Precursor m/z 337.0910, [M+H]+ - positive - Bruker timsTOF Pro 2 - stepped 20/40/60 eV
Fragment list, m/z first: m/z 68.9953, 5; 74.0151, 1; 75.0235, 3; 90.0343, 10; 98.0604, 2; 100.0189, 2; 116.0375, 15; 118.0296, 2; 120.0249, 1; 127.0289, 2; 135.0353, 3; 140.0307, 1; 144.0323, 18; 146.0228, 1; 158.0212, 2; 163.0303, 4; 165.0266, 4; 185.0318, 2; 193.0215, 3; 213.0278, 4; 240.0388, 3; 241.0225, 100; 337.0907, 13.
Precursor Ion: C15H12F3N4O2+
Formula: C15H11F3N4O2
Smiles: n1oc(-c2ccc(-c3noc(C(F)(F)F)n3)cc2)nc1CC1CC1
